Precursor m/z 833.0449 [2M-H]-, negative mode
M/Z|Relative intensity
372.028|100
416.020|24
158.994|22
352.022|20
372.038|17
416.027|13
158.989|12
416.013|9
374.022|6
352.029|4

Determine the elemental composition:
C18H12FN3O4S2
Instrument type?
Bruker timsTOF Pro 2
Energy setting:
40 eV
CCS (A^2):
260.2
